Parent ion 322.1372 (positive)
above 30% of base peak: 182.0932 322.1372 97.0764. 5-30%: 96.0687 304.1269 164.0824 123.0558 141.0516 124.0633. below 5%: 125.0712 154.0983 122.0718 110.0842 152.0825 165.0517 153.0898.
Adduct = [M+H]+
Formula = C16H17F2N3O2
Smiles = Cc1ncc(C(=O)N2CC(O)CC2c2cc(F)ccc2F)n1C
Name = 5-(2,5-difluorophenyl)-1-(1,2-dimethyl-1H-imidazole-5-carbonyl)pyrrolidin-3-ol
Instrument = Bruker timsTOF Pro 2
Collision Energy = 40 eV
Ccs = 169.6
